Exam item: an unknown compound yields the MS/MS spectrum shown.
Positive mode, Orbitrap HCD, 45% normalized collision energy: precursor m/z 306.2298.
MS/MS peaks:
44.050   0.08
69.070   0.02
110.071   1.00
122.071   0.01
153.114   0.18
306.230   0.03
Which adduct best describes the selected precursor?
[M+H]+
State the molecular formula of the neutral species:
C16H27N5O
Notes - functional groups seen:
urea, long alkyl chain
Give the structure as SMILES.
CN(Cc1nnc2n1CCC2)C(=O)NC1CCCCCCC1
